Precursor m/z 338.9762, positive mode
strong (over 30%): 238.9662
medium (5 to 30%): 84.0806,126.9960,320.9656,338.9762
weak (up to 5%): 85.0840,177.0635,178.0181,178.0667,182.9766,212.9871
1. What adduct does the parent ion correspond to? [M+H]+
2. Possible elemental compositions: C9H11Cl2F2O5P (0.0 ppm), C9H5ClF2N4O4S (+0.3 ppm), C14H8Cl2N2O2S (+1.7 ppm); 51 CHNOPSFCl formulas within 5 ppm
3. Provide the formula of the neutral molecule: C14H8Cl2N2O2S
4. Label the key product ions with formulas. 320.9656 C14H7Cl2N2OS+; 238.9662 C11H5Cl2O2+; 126.9960 C4H3N2OS+
5. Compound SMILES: O=C(Nc1nccs1)c1ccc(-c2ccc(Cl)cc2Cl)o1
6. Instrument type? Orbitrap ID-X
7. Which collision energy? 30% (normalized)
